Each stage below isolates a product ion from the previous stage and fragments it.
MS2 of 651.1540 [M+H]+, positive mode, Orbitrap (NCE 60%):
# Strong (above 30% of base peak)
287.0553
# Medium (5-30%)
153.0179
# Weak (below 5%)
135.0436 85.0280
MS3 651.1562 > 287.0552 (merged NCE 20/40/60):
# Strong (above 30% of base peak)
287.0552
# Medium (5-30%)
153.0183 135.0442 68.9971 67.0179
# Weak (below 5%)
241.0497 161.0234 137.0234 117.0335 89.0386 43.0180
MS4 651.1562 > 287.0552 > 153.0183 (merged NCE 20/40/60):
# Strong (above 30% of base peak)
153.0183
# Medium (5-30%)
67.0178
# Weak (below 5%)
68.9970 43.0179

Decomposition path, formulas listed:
C29H31O17+ -(C14H20O11)-> C15H11O6+ -(C8H6O2)-> C7H5O4+
1. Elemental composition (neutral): C29H30O17
2. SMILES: CC(=O)OC1C(O)C(C)OC(OC2C(Oc3cc(O)c4c(=O)cc(-c5ccc(O)c(O)c5)oc4c3)OC(C(=O)O)C(O)C2O)C1O
